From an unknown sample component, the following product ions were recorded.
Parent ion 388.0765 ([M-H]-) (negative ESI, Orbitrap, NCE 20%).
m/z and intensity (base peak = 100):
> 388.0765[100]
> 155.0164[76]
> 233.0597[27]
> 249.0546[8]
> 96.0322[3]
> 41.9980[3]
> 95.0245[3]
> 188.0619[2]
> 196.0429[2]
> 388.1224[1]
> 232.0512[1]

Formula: C18H16FN3O4S
Smiles: Cc1ccc(S(=O)(=O)n2ccn(CC(=O)Nc3cccc(F)c3)c2=O)cc1
